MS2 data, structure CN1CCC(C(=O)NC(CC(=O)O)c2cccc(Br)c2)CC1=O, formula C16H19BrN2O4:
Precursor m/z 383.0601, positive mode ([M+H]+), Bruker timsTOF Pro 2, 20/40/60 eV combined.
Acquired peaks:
(140.071 100)[C7H10NO2+] (383.059 95)[C16H20BrN2O4+] (139.088 60)[C7H11N2O+] (140.086 28) (208.965 24) (184.961 19) (112.087 14) (208.958 9) (112.076 8)[C6H10NO+] (180.964 6)[C8H6Br+]
(77.038 4)[C6H5+]
CCS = 180.3
